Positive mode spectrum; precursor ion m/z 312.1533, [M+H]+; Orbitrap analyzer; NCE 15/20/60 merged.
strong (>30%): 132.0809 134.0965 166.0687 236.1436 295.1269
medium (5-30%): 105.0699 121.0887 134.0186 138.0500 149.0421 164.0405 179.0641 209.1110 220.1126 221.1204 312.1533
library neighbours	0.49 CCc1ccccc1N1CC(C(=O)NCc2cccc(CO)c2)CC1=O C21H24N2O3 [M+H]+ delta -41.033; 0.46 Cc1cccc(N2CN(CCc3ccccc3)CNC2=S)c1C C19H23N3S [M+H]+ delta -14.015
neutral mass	311.1456
candidate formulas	C18H21N3S (+1.3 ppm), C17H23ClFNO (+2.6 ppm), C8H19F2N9S (+2.6 ppm), C16H23FNO2P (+3.1 ppm), C9H22ClN7O3 (-4.0 ppm); 13 CHNOPSFCl formulas within 5 ppm
formula	C18H21N3S
fragments	295.1269 C18H19N2S+, 236.1436 C17H18N+, 166.0687 C9H12NS+, 134.0965 C9H12N+, 132.0809 C9H10N+
smiles	CCC1(c2ccccc2)NC(=S)N(c2ccc(C)c(C)c2)N1
